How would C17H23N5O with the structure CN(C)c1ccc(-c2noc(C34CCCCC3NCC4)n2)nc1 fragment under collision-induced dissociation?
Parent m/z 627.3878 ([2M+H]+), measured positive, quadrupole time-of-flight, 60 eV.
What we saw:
121.0770; 4 (C7H9N2+)
124.1128; 100 (C8H14N+)
148.0878; 4 (C8H10N3+)
163.0979; 50 (C8H11N4+)
191.0935; 10 (C9H11N4O+)
314.1975; 16 (C17H24N5O+)
CCS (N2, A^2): 252.8
